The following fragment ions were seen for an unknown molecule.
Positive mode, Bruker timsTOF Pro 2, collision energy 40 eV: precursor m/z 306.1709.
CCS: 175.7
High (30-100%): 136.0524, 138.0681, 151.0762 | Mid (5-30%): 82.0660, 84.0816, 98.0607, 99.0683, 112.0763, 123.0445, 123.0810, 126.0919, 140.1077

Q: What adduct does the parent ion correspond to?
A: [M+H]+
Q: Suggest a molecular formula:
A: C17H23NO4
Q: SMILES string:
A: COc1cc(C)ccc1OCC(=O)N1CCOC(C2CC2)C1
